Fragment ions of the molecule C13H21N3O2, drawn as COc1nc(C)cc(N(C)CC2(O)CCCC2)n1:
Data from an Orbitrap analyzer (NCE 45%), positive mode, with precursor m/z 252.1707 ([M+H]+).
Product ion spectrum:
56.049:0.04 (C3H6N+),81.070:0.14 (C6H9+),97.076:0.11 (C5H9N2+),122.071:0.05 (C6H8N3+),123.055:0.05 (C6H7N2O+),152.082:0.06 (C7H10N3O+),154.097:1.00 (C7H12N3O+),252.171:0.31 (C13H22N3O2+)
